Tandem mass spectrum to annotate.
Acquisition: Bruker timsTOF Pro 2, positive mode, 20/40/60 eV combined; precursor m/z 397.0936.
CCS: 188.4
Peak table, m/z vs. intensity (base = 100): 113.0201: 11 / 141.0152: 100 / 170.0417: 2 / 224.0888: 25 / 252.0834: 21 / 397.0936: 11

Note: [M+H]+ assumed; M = 397.0936 - 1.0073 = 396.0863 Da.
Taking C19H16ClF3N2O2 from the 211 candidates at 10 ppm (+2.7 ppm error, RDBE 11).
Candidate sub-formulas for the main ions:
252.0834 C13H12F2NO2+, loss of C6H5ClFN
141.0152 C7H3F2O+, loss of C12H14ClFN2O
113.0201 C6H3F2+, loss of C13H14ClFN2O2
So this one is N-(2-chloro-4-fluorophenyl)-1-(2,4-difluorobenzoyl)piperidine-4-carboxamide, C19H16ClF3N2O2, with SMILES O=C(Nc1ccc(F)cc1Cl)C1CCN(C(=O)c2ccc(F)cc2F)CC1.
